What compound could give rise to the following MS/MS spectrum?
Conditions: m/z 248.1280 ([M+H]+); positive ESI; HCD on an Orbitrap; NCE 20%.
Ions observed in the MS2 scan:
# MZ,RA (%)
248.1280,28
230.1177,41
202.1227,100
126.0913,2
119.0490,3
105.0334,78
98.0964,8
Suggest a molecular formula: C14H17NO3. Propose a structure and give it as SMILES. N1(C(=O)c2ccccc2)CCCC(C)(C(=O)O)C1. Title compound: 1-benzoyl-3-methylpiperidine-3-carboxylic acid.
